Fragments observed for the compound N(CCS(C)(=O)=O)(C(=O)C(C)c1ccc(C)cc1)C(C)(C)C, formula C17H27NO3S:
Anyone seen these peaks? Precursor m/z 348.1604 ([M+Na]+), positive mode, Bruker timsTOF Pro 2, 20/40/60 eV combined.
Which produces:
91.054 3 C7H7+
119.086 30 C9H11+
190.123 57 C12H16NO+
246.186 4 C16H24NO+
292.098 14 C13H19NNaO3S+
348.161 100 C17H27NNaO3S+
CCS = 175.5
